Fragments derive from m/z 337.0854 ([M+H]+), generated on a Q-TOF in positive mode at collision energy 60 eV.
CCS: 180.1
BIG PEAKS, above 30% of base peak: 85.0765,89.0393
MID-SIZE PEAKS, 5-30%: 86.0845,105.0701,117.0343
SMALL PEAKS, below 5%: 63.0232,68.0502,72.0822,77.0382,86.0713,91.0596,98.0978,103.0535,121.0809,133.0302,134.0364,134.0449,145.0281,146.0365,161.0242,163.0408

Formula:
C15H16N2O5S
Resolved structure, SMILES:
CC(=O)N1CCN(S(=O)(=O)c2ccc3oc(=O)ccc3c2)CC1
